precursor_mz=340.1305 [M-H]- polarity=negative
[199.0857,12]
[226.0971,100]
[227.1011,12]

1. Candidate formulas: C18H19N3O4 (+0.6 ppm), C15H23ClF3NO2 (+2.4 ppm), C13H25F2N3OS2 (-8.6 ppm), C15H29Cl2NOS (+9.0 ppm), C13H22ClF6N (+9.6 ppm); 58 CHNOPSFCl formulas within 10 ppm
2. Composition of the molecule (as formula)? C18H19N3O4
3. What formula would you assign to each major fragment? 226.0971 C13H12N3O-
4. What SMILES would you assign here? O=C(O)C1CCCCN1C(=O)c1cccc(-c2noc(C3CC3)n2)c1
5. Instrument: Bruker timsTOF Pro 2
6. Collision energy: 40 eV
7. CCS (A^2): 195.4
